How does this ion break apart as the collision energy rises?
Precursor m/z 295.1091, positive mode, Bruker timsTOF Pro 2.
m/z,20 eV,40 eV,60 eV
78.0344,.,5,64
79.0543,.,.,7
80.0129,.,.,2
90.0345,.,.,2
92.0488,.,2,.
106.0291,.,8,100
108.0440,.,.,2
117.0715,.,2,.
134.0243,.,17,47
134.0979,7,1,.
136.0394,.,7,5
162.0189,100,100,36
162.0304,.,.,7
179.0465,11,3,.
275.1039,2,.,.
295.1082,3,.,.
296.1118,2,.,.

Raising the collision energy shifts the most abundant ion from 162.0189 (C8H4NO3+) to 106.0291 (C6H4NO+).
PRECURSOR_TYPE:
[M+H]+
What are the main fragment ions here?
162.0189 C8H4NO3+, 106.0291 C6H4NO+
MolecularFormula:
C14H15FN2O4
SMILES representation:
O=C(NC1(CF)CCOCC1)c1ccc2oc(=O)[nH]c2c1
